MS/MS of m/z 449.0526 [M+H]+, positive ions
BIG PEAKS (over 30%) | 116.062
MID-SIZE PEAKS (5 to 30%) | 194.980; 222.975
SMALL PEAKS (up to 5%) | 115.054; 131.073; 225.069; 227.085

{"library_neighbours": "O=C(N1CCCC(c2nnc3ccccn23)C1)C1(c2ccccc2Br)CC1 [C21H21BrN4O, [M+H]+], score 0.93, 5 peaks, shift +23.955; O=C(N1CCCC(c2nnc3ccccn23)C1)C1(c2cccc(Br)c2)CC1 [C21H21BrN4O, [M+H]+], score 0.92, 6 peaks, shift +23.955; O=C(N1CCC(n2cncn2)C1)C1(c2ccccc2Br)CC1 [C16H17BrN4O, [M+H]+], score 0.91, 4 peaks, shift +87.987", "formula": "C20H21BrN2O3S", "groups": "amide, aniline nitrogen, sulfonamide, benzene ring, aryl bromide", "smiles": "CS(=O)(=O)N1CCN(C(=O)C2(c3cccc(Br)c3)CC2)Cc2ccccc21", "name": "4-[1-(3-bromophenyl)cyclopropanecarbonyl]-1-methanesulfonyl-2,3,4,5-tetrahydro-1H-1,4-benzodiazepine", "instrument": "Orbitrap ID-X", "collision_energy": "NCE 30%"}
